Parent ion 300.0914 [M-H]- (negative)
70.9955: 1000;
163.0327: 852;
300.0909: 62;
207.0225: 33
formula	C14H15N5OS
groups	amide, pyrazole, thiazole
smiles	C(CNC(=O)c1sc(-n2cccc2)nc1C)n1cccn1
instrument	Orbitrap ID-X
collision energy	NCE 20/30/60 merged
